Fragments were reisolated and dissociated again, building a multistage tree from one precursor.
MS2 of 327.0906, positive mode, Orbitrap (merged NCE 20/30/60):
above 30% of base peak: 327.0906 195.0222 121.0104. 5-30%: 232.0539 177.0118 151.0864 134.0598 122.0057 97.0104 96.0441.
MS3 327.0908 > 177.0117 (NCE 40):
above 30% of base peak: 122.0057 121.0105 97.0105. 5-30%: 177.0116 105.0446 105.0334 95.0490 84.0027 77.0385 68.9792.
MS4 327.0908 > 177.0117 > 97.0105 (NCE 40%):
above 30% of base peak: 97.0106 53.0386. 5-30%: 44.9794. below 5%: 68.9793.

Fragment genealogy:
C16H15N4O2S+ -(C8H10N2O)-> C8H5N2OS+
Adduct	[M+H]+
Formula	C16H14N4O2S
Smiles	O=C(c1cc(-c2cccs2)[nH]n1)N1CC(Oc2cccnc2)C1
